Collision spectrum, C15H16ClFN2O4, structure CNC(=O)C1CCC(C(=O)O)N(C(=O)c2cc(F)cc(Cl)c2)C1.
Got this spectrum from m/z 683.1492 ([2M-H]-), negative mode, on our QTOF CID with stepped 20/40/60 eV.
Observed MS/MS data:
(112.0767,2%) "C6H10NO-"
(128.9909,3%) "C6H3ClF-"
(167.0829,2%) "C8H11N2O2-"
(171.9969,2%) "C7H4ClFNO-"
(297.0809,22%) "C14H15ClFN2O2-"
(341.0707,100%) "C15H15ClFN2O4-"
CCS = 237.1
